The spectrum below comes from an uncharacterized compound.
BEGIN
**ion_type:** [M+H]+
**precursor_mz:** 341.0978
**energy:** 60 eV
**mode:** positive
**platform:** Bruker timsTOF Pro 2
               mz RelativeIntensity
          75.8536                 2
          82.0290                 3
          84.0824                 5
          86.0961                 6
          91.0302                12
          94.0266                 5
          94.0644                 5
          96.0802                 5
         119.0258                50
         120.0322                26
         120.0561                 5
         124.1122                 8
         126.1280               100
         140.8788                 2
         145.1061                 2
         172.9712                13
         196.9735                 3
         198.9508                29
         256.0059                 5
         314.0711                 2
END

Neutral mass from [M+H]+: 341.0978 - 1.0073 = 340.0905 Da.
Elemental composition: C14H21BrN4O, +1.9 ppm, RDBE 6.
Which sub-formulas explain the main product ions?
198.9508 C6H4BrN2O+, loss of C8H18N2
172.9712 C5H6BrN2+, loss of C9H16N2O
126.1280 C8H16N+, loss of C6H6BrN3O
124.1122 C8H14N+, loss of C6H8BrN3O
120.0561 C6H6N3+, loss of C8H16BrNO
120.0322 C6H4N2O+, loss of C8H18BrN2
119.0258 C6H3N2O+, loss of C8H19BrN2
91.0302 C5H3N2+, loss of C9H19BrN2O
86.0961 C5H12N+, loss of C9H10BrN3O
Pretty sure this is CC(CN1CCCCC1)NC(=O)Nc1ccncc1Br - formula checks out as C14H21BrN4O.
